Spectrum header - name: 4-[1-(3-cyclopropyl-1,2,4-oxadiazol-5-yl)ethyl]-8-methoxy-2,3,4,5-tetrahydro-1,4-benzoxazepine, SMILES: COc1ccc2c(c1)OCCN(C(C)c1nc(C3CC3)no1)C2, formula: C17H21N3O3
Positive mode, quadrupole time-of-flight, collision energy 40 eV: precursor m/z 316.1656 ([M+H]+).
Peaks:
ion at 206.1167, 100 "C12H16NO2+"
ion at 165.0903, 63 "C10H13O2+"
ion at 163.0754, 36 "C10H11O2+"
ion at 137.0964, 30 "C9H13O+"
ion at 135.0790, 29 "C9H11O+"
ion at 121.0643, 30 "C8H9O+"
ion at 105.0697, 26 "C8H9+"
ion at 70.0651, 44 "C4H8N+"
